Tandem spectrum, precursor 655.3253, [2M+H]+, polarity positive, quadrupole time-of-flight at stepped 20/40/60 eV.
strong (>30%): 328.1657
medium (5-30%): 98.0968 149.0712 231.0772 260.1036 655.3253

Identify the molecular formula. C18H21N3O3
Label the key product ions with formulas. 328.1657 C18H22N3O3+, 260.1036 C13H14N3O3+, 231.0772 C12H11N2O3+, 149.0712 C8H9N2O+, 98.0968 C6H12N+
Annotation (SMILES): O=C1NCc2ccc(NC(=O)C3CC(=O)N(C4CCCC4)C3)cc21
Identified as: 1-cyclopentyl-5-oxo-N-(3-oxo-2,3-dihydro-1H-isoindol-5-yl)pyrrolidine-3-carboxamide
